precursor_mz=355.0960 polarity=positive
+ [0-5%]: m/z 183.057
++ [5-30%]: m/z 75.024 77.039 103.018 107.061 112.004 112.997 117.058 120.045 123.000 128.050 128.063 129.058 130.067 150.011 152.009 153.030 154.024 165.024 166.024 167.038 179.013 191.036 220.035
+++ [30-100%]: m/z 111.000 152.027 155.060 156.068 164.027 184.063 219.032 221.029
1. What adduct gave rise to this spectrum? [M+H]+
2. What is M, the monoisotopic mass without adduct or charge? 354.0884
3. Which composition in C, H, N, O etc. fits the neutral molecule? C18H15ClN4O2
4. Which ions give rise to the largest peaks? 219.032 C11H8ClN2O+; 156.068 C10H8N2+; 155.060 C10H7N2+; 111.000 C6H4Cl+; 75.024 C6H3+
5. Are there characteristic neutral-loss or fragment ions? 77.039 = phenyl
6. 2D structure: c1cc(NC(=O)c2cnn(-c3cccc(Cl)c3)c2C)ccc1C(N)=O
7. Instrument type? Bruker timsTOF Pro 2
8. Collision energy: 60 eV
9. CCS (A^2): 195.9
